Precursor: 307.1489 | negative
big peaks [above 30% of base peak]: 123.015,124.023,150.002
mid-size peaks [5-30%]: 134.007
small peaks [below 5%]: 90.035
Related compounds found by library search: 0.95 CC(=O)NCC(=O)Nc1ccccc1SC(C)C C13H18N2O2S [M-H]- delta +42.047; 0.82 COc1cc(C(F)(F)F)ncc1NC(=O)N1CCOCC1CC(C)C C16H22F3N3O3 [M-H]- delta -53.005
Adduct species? [M-H]-
Candidate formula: C16H24N2O2S
Fragment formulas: 150.002 C7H4NOS-; 134.007 C7H4NS-; 124.023 C6H6NS-; 123.015 C6H5NS-
What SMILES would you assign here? CC(C)Sc1ccccc1NC(=O)CNC(=O)C(C)(C)C
Which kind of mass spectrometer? Bruker timsTOF Pro 2
Energy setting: 60 eV
Collision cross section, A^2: 177.0
